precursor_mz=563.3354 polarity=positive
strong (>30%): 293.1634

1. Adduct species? [2M+Na]+
2. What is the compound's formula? C17H22N2O
3. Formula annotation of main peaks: 293.1634 C17H22N2NaO+
4. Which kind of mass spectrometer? Bruker timsTOF Pro 2
5. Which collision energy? 40 eV
6. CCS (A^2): 234.2
